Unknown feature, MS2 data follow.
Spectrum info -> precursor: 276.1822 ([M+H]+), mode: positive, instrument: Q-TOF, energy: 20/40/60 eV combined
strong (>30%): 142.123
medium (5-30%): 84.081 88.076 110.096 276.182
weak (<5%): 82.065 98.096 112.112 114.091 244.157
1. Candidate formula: C14H21N5O
2. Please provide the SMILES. COCCN1CCC(Nc2ccc(C#N)c(N)n2)CC1
3. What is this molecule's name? 2-amino-6-{[1-(2-methoxyethyl)piperidin-4-yl]amino}pyridine-3-carbonitrile
